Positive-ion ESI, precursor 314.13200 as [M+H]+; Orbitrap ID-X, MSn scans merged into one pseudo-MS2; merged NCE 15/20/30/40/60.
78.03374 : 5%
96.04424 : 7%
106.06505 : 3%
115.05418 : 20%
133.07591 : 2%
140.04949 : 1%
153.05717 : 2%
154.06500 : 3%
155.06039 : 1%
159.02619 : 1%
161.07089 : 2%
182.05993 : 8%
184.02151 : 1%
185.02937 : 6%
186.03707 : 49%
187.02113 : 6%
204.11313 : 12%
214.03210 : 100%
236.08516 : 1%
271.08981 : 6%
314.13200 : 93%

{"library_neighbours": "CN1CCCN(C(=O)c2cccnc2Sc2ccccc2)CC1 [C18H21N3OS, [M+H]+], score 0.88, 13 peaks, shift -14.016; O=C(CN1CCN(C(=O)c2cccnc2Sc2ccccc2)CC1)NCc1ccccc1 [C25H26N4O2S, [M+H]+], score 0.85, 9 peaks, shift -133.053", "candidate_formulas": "C17H19N3OS (-0.5 ppm), C13H22ClF2NO3 (-2.9 ppm), C14H17F2N3O3 (+3.0 ppm); 16 CHNOPSFCl formulas within 5 ppm", "formula": "C17H19N3OS", "fragments": "214.03210 C12H8NOS+; 204.11313 C11H14N3O+; 186.03707 C11H8NS+", "rdbe": "10", "groups": "amide, tertiary amine, benzene ring, pyridine, piperazine", "smiles": "C1CN(C)CCN1C(=O)c1cccnc1Sc1ccccc1"}
